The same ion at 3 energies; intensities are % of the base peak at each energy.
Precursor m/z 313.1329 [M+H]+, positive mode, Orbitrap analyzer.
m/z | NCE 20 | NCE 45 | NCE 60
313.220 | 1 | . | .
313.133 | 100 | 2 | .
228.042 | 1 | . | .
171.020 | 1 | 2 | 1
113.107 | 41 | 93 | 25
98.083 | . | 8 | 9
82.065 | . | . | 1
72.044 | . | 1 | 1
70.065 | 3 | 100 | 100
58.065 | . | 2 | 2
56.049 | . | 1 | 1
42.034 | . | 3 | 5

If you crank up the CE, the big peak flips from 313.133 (C13H21N4O3S+) to 70.065 (C4H8N+).
Exercise: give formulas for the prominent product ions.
113.107 C6H13N2+, 70.065 C4H8N+
From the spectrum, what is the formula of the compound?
C13H20N4O3S
Molecular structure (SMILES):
CN1CCN(CC(=O)Nc2ccc(S(N)(=O)=O)cc2)CC1
